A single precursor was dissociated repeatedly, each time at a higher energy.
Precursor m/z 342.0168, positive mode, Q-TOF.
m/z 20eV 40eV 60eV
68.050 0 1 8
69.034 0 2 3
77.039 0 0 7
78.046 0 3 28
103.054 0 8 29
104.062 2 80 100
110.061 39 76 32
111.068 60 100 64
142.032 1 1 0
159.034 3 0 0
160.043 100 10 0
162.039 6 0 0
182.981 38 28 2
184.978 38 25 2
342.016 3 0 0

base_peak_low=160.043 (C6H10NO2S+); base_peak_high=104.062 (C8H8+)
adduct: [M+H]+
formula: C14H16BrNO2S
smiles: Cc1nc(CS(=O)C(C)c2cccc(Br)c2)oc1C
